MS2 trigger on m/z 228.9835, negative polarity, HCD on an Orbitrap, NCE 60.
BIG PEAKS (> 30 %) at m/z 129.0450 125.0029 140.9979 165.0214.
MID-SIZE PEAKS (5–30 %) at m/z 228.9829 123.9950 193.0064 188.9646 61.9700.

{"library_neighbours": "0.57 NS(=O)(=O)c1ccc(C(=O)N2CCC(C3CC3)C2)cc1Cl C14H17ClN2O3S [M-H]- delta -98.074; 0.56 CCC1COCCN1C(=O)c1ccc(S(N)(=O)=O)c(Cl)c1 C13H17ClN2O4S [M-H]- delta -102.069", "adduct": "[M-H]-", "neutral_mass": "229.9917", "formula": "C8H7ClN2O2S", "precursor_ion": "C8H6ClN2O2S-", "fragments": "193.0064 C8H5N2O2S-; 165.0214 C8H6ClN2-; 129.0450 C8H5N2-; 125.0029 C6H4ClN-; 123.9950 C6H3ClN-", "class": "Benzothiadiazines", "smiles": "c1cc(Cl)cc2c1NC(C)=NS2(=O)=O", "name": "diazoxide"}
